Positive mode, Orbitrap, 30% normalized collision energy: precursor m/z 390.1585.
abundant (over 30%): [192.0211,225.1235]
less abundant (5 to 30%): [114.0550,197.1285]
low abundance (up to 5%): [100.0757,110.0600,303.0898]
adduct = [M+H]+
neutral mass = 389.1506
candidate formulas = C13H30Cl2N5O2P (-0.5 ppm), C16H25FN3O5P (-0.9 ppm), C20H24ClN3O3 (+1.6 ppm), C18H29ClNO4P (-2.7 ppm); 53 CHNOPSFCl formulas within 5 ppm
formula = C20H24ClN3O3
fragments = 225.1235 C11H17N2O3+, 197.1285 C10H17N2O2+, 192.0211 C10H7ClNO+, 114.0550 C5H8NO2+, 110.0600 C6H8NO+
groups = amide; benzene ring; indole; piperidine; morpholine; aryl chloride
smiles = Cn1c(C(=O)N2CCCC(C(=O)N3CCOCC3)C2)c(Cl)c2ccccc21
